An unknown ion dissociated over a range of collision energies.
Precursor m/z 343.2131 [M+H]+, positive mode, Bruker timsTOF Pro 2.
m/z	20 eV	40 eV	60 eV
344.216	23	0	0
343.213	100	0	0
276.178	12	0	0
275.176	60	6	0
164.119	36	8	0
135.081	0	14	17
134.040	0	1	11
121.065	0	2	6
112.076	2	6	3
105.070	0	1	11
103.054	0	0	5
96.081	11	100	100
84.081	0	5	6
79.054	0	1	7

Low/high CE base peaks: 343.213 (C19H27N4O2+) / 96.081 (C6H10N+).
{"formula": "C19H26N4O2", "smiles": "C1CCC(Cn2cccn2)N1CC(=O)NCCc1ccc(OC)cc1"}
